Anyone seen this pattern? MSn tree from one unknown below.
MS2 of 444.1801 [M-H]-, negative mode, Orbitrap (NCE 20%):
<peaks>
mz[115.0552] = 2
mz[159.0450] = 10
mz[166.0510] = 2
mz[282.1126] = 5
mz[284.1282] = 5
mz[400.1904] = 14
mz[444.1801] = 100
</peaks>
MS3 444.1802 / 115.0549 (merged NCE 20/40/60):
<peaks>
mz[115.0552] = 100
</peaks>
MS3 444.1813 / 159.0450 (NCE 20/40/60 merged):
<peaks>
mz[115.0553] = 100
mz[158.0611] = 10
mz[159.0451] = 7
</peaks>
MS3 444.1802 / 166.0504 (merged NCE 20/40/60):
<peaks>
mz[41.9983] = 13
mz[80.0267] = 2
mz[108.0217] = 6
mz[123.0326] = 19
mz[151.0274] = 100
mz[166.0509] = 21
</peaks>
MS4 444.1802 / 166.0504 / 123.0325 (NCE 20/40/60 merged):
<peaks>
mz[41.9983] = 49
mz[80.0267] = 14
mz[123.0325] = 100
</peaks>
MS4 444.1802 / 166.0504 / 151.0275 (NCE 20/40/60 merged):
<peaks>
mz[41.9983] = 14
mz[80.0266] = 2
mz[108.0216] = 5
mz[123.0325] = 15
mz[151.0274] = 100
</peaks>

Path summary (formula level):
C27H26NO5-, minus C18H19NO5 gives C9H7-
C27H26NO5-, minus C17H19NO3 gives C10H7O2-
C27H26NO5-, minus C19H18O2 gives C8H8NO3-, minus C2H3O gives C6H5NO2-
C27H26NO5-, minus C19H18O2 gives C8H8NO3-, minus CH3 gives C7H5NO3-
- Formula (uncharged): C27H27NO5
- Which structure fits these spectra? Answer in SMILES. C1c2ccccc2CC1(NC(=O)c1ccc(OC)c(OCCc2cccc(C)c2)c1)C(=O)O
